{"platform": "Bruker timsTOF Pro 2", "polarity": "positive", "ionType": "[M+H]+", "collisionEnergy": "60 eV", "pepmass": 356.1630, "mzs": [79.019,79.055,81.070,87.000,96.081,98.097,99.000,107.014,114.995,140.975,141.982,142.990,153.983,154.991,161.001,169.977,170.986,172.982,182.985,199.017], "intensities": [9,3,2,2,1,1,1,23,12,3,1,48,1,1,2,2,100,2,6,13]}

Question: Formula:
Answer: C18H26ClNO4
Question: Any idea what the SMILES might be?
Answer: C1(CO)CN(C(=O)c2cc(Cl)c(OCCC)c(OCC)c2)CC1C
